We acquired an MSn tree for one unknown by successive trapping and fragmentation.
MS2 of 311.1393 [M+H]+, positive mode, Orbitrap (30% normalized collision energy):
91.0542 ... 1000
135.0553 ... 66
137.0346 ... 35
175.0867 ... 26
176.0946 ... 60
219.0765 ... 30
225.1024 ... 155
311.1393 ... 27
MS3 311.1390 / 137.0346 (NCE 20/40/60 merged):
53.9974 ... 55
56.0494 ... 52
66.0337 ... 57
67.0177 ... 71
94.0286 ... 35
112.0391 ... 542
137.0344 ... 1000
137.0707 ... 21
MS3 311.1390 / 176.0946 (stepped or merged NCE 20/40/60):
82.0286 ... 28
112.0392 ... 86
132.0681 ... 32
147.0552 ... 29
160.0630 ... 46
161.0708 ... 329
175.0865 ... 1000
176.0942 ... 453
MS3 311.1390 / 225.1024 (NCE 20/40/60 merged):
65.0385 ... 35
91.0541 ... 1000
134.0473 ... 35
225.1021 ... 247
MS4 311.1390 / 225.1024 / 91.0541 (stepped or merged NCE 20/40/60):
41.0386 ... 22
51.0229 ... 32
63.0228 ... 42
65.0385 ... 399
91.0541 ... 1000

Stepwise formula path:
C18H19N2O3+, minus C8H7O2 gives C10H12N2O+
C18H19N2O3+, minus C4H6O2 gives C14H13N2O+, minus C7H6N2O gives C7H7+
formula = C18H18N2O3
smiles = Cc1nc2c(OCc3ccccc3)cccn2c(=O)c1CCO
